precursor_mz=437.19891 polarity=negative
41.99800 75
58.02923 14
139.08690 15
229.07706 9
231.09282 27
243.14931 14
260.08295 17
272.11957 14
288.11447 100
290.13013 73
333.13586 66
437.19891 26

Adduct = [M-H]-
Formula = C24H27FN4O3
Groups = amide; imide; tertiary amine; urea; benzene ring; piperidine; aryl fluoride
Smiles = O=C(CN1CCC2(CC1)NC(=O)N(Cc1ccc(F)cc1)C2=O)NCCc1ccccc1
Instrument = Orbitrap ID-X
Collision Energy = 45% (normalized)
